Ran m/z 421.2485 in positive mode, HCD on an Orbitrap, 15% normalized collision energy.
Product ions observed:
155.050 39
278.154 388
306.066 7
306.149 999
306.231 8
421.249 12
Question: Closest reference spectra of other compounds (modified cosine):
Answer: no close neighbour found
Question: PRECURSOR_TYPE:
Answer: [M+H]+
Question: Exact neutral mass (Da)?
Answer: 420.2413
Question: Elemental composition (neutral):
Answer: C26H32N2O3
Question: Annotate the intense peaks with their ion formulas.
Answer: 306.149 C20H20NO2+; 278.154 C19H20NO+
Question: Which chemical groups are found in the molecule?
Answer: amide; alcohol; benzene ring; pyrrolidine
Question: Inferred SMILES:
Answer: O=C(C1CC2CCCCC2N1C(=O)c1ccc2ccccc2c1)N1CCCC(O)CC1
